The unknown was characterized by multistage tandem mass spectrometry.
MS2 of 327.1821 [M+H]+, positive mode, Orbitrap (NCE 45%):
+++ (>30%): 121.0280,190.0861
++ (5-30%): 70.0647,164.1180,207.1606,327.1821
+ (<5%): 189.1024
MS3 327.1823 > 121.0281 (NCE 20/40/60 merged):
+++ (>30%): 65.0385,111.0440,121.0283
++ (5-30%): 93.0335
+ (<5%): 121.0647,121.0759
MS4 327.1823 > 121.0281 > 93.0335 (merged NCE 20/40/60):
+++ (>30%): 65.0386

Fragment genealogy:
C18H23N4O2+ -(C11H18N4)-> C7H5O2+ -(CO)-> C6H5O+
MolecularFormula: C18H22N4O2
SMILES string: CC(C)c1nccc(N2CCN(C(=O)c3cccc(O)c3)CC2)n1
